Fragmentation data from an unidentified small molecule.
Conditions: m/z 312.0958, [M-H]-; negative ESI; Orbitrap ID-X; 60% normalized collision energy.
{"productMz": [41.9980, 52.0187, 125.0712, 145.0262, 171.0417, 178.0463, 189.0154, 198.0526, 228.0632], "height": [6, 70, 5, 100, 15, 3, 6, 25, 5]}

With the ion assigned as [M-H]-, the free molecule has mass 312.0958 + 1.0073 = 313.1031.
Accurate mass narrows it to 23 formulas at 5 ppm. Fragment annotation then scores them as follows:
C12H11N9O2 -1.6 ppm, 97%
C14H14F3N3O2 -2.3 ppm, 100%
C9H20N3O7P -2.6 ppm, 100%
Product-ion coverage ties C14H14F3N3O2 with C9H20N3O7P; formula assigned as C14H14F3N3O2 (-2.3 ppm, RDBE 8).
Given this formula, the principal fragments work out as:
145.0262 C7H4F3-, loss of C7H9N3O2
41.9980 CNO-, loss of C13H13F3N2O; cyanate
Result: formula C14H14F3N3O2, SMILES Cn1c(NCc2cccc(C(F)(F)F)c2)cc(=O)n(C)c1=O
